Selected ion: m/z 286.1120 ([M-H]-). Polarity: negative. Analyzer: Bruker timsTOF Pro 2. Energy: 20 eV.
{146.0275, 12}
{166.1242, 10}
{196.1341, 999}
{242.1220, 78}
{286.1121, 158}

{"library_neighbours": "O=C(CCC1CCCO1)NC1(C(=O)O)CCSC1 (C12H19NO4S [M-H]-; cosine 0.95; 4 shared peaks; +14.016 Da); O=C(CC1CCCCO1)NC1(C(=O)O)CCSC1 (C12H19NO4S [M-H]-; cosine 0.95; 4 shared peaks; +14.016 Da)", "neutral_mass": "287.1191", "formula": "C13H21NO4S", "precursor_ion": "C13H20NO4S-", "fragments": "242.1220 C12H20NO2S-; 196.1341 C11H18NO2-", "smiles": "O=C(CCC1CCCCO1)NC1(C(=O)O)CCSC1", "name": "3-[3-(oxan-2-yl)propanamido]thiolane-3-carboxylic acid"}
